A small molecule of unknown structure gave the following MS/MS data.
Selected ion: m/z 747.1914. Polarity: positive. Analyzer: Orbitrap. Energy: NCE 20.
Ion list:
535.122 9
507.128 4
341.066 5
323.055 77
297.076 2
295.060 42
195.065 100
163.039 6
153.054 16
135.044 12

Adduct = [M+H]+
Formula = C38H34O16
Smiles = COC(=O)C(Cc1ccc(O)c(O)c1)OC(=O)C=Cc1ccc(O)c2c1C(C(=O)OC(Cc1ccc(O)c(O)c1)C(=O)OC)C(c1ccc(O)c(O)c1)O2
Name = Dimethyl lithospermate B
Reported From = Salvia przewalskii, Cynoglossum stylosum
